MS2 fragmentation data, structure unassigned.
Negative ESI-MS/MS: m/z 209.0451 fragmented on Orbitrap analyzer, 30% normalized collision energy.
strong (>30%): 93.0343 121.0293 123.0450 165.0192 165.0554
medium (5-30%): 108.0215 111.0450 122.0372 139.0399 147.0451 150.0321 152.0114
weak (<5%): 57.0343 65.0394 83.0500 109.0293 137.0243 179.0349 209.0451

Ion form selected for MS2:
[M-H]-
Formula, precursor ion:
C10H9O5-
What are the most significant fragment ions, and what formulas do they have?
123.0450 C7H7O2-; 121.0293 C7H5O2-; 93.0343 C6H5O-
Which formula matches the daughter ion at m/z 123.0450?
C7H7O2-
Neutral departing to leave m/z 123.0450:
C3H2O3
Which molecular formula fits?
C10H10O5
Unsaturation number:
6
Which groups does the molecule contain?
lactone, phenol, alcohol, benzene ring
Report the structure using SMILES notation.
CC1OC(=O)c2c(O)ccc(O)c2C1O
Organisms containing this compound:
Paraconiothyrium sporulosum
